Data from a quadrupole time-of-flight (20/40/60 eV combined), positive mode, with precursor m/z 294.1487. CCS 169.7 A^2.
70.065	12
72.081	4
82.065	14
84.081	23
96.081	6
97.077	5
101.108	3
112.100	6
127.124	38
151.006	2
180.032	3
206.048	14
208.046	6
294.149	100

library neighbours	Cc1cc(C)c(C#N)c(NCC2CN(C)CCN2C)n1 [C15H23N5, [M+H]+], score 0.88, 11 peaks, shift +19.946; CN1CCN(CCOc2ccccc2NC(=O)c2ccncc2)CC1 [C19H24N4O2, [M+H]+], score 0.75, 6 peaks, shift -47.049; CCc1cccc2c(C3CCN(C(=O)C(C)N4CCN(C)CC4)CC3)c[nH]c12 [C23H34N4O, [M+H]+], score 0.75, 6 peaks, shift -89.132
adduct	[M+H]+
formula	C14H20ClN5
smiles	Cc1c(Cl)cnc(NCC2CN(C)CCN2C)c1C#N
name	5-chloro-2-{[(1,4-dimethylpiperazin-2-yl)methyl]amino}-4-methylpyridine-3-carbonitrile
